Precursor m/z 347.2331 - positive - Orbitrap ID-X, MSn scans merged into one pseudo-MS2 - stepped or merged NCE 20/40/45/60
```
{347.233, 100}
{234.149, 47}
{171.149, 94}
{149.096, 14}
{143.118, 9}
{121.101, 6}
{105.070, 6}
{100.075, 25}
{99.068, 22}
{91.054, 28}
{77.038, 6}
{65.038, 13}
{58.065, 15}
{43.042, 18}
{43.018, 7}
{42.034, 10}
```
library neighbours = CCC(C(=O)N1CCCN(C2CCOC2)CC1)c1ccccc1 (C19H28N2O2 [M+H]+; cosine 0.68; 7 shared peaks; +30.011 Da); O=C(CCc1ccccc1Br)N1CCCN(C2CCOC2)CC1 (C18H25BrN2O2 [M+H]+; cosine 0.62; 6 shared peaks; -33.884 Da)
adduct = [M+H]+
formula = C20H30N2O3
fragments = 234.149 C14H20NO2+, 171.149 C9H19N2O+, 149.096 C10H13O+, 100.075 C5H10NO+, 99.068 C5H9NO+, 91.054 C7H7+, 58.065 C3H8N+, 43.042 C2H5N+
diagnostic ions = 91.054 = benzyl/tropylium
rdbe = 7
smiles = CC(C)c1ccc(OCC(=O)N2CCCN(C3CCOC3)CC2)cc1
